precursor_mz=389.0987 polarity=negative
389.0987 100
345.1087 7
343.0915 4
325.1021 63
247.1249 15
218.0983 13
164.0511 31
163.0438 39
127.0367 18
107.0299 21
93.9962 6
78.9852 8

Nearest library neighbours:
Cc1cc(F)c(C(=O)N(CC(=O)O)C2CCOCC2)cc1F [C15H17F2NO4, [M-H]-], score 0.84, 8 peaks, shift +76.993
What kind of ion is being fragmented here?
[M-H]-
What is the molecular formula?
C16H20F2N2O5S
Best-matching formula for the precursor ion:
C16H19F2N2O5S-
functional_groups:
carboxylic acid, amide, sulfonamide, benzene ring, piperidine, aryl fluoride
Annotation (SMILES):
O=S(C)(=O)N1CCC(N(CC(=O)O)C(=O)c2cc(C)c(F)cc2F)CC1
Which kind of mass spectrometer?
Bruker timsTOF Pro 2
Which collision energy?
stepped 20/40/60 eV
Collision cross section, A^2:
185.7
